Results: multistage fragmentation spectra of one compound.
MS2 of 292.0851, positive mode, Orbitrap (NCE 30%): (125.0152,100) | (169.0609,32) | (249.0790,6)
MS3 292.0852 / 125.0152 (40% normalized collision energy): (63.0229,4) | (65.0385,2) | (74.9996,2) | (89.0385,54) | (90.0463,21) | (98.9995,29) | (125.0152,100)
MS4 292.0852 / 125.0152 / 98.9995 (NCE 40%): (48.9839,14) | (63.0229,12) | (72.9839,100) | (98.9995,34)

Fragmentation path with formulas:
C14H15ClN3O2+, minus C7H9N3O2 gives C7H6Cl+, minus C2H2 gives C5H4Cl+
- Precursor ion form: [M+H]+
- what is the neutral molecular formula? C14H14ClN3O2
- Structure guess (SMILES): O=C(NCc1ccc(Cl)cc1)c1cn2c(n1)COCC2
- What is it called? N-[(4-chlorophenyl)methyl]-5H,6H,8H-imidazo[2,1-c][1,4]oxazine-2-carboxamide
